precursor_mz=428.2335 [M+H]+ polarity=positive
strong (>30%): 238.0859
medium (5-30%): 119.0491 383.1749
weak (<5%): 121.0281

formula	C27H29N3O2
precursor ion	C27H30N3O2+
rdbe	15
class	Anilides
smiles	Cc1ccccc1C(=O)Nc1ccc(C(=O)N2CCCC(N(C)C)c3ccccc32)cc1
name	Mozavaptan
instrument	Orbitrap ID-X
collision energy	30% (normalized)
